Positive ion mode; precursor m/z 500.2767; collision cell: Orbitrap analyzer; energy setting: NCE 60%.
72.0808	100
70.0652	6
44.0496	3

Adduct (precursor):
[M+H]+
Determine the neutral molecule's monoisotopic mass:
499.2696
Candidate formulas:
C28H33N7O2 (-0.3 ppm), C22H40F3N3O4S (+0.5 ppm), C19H39ClFN7O5 (+1.8 ppm), C18H42N7O5PS (-2.3 ppm), C21H38N7O5P (+4.4 ppm); 75 CHNOPSFCl formulas within 5 ppm
State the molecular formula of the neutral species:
C28H33N7O2
Which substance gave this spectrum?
osimertinib
Which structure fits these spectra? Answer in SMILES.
C=CC(=O)Nc1cc(Nc2nccc(-c3cn(C)c4ccccc34)n2)c(OC)cc1N(C)CCN(C)C
